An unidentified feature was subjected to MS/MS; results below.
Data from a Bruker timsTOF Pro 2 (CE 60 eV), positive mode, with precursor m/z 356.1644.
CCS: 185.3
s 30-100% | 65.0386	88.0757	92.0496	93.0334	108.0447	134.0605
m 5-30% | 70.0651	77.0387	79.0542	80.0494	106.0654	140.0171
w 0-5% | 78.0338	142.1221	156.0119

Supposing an [M+H]+ ion, M works out to 356.1644 - 1.0073 = 355.1571 Da.
The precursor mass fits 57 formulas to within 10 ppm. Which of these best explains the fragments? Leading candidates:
C14H19F2N7O2 +0.8 ppm, 100%
C16H25N3O4S +1.5 ppm, 100%
C17H21N7S -2.2 ppm, 100%
The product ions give C16H25N3O4S and C17H21N7S the same support; formula: C16H25N3O4S (+1.5 ppm, RDBE 6).
Here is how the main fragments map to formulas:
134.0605 C8H8NO+, loss of C8H18N2O3S
106.0654 C7H8N+, loss of C9H18N2O4S
93.0334 C6H5O+, loss of C10H21N3O3S
92.0496 C6H6N+, loss of C10H20N2O4S
88.0757 C4H10NO+, loss of C12H16N2O3S
70.0651 C4H8N+, loss of C12H18N2O4S
65.0386 C5H5+, loss of C11H21N3O4S
The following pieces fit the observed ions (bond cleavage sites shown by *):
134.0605 *c1ccc(NC(C)=O)cc1
92.0496 *Nc1ccc(*)cc1
88.0757 *N1CCOCC1
70.0651 *NCC(*)(C)C
We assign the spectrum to N-(4-{[2-methyl-2-(morpholin-4-yl)propyl]sulfamoyl}phenyl)acetamide, formula C16H25N3O4S, SMILES N1(C(C)(C)CNS(=O)(=O)c2ccc(NC(C)=O)cc2)CCOCC1.
